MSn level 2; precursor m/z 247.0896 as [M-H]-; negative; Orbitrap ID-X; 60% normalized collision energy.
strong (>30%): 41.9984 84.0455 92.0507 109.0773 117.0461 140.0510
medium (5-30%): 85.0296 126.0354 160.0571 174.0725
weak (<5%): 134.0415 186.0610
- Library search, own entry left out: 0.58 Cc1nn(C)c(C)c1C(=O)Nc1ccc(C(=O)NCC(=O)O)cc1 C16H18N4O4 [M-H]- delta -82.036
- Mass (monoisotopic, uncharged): 248.0961
- Possible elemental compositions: C6H13FN8S (+0.3 ppm), C10H14F2N2O3 (-1.5 ppm), C13H13FN2O2 (+3.1 ppm), C11H18FO3P (-3.6 ppm); 9 CHNOPSFCl formulas within 5 ppm
- Deduce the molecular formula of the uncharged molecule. C13H13FN2O2
- Interpreted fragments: 174.0725 C11H9FN-; 160.0571 C10H7FN-; 117.0461 C7H5N2-; 109.0773 C6H9N2-; 92.0507 C6H6N-
- Calculate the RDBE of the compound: 8
